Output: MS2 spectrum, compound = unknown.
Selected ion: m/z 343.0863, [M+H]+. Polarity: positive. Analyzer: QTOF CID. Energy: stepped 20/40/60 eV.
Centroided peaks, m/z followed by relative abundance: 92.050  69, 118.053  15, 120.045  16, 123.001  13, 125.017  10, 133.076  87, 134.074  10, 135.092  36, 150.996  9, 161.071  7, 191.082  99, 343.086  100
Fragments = 191.082 C10H11N2O2+; 133.076 C8H9N2+; 92.050 C6H6N+
Formula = C16H14N4O3S
Rdbe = 12
Groups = lactam, pyridine, morpholine, thiophene
Smiles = c1ccncc1C1C(c2nc(-c3ccsc3)no2)OCC(=O)N1C
